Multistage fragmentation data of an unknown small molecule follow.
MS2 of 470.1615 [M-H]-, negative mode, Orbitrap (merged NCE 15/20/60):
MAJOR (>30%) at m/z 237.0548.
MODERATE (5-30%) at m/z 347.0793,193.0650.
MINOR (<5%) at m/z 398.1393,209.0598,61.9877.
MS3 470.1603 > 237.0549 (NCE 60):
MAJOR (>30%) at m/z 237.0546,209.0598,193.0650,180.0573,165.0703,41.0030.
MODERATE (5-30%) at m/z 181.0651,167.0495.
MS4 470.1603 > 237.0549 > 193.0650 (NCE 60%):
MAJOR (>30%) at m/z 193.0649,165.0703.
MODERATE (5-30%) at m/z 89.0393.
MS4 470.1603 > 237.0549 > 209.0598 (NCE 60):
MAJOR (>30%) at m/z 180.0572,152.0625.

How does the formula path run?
C28H24NO6- -(C13H15NO3)-> C15H9O3- -(CO2)-> C14H9O-
C28H24NO6- -(C13H15NO3)-> C15H9O3- -(CO)-> C14H9O2-
FORMULA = C28H25NO6
SMILES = CC(Oc1ccc2c(-c3ccccc3)cc(=O)oc2c1)C(=O)NC(Cc1ccccc1)C(=O)OC
NAME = EiM07-19709
